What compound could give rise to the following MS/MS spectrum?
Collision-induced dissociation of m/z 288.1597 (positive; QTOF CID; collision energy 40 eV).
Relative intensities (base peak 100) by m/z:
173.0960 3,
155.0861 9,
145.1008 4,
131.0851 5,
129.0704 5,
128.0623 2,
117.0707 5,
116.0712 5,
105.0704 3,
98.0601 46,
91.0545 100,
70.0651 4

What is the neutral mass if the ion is [M+H]+? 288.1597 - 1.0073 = 287.1524 Da.
The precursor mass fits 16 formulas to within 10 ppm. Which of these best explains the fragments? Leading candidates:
C17H21NO3 +1.0 ppm, 100%
C11H22N5O2P +4.6 ppm, 97%
C10H18FN7O2 +6.3 ppm, 97%
Top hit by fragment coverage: C17H21NO3 [+1.0 ppm, RDBE 8]
Product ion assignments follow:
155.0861 C12H11+, loss of C5H11NO3
131.0851 C10H11+, loss of C7H11NO3
129.0704 C10H9+, loss of C7H13NO3
117.0707 C9H9+, loss of C8H13NO3
116.0712 C5H10NO2+, loss of C12H12O
98.0601 C5H8NO+, loss of C12H14O2
91.0545 C7H7+, loss of C10H15NO3; benzyl/tropylium
Which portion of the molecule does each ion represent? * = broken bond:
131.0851 *C1CC(c2ccccc2)C1
129.0704 *C1CC(c2ccccc2)C1
117.0707 *CC(C*)c1ccccc1
116.0712 *NC1CC(C(=O)O)C1
The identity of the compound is O=C(CC1CC(c2ccccc2)C1)NC1CC(C(=O)O)C1, formula C17H21NO3.
